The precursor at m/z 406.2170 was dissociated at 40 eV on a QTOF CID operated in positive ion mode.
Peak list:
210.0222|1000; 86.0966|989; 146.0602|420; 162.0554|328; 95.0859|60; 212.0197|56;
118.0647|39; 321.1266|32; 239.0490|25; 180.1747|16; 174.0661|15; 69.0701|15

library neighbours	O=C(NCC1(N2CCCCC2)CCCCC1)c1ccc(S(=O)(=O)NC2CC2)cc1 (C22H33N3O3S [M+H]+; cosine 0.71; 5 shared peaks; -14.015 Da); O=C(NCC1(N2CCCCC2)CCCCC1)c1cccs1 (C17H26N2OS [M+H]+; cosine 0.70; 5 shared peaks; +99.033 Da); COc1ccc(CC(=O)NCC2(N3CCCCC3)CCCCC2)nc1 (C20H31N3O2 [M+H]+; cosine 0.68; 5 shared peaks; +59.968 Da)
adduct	[M+H]+
candidate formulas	C26H28FNO2 (-1.7 ppm), C21H31N3O3S (+2.7 ppm), C16H31F4N3O2S (+6.0 ppm), C18H33ClFN5S (-7.9 ppm), C15H28FN7O5 (-9.6 ppm); 77 CHNOPSFCl formulas within 10 ppm
formula	C21H31N3O3S
smiles	O=C1CCc2cc(S(=O)(=O)NCC3(N4CCCCC4)CCCCC3)ccc2N1
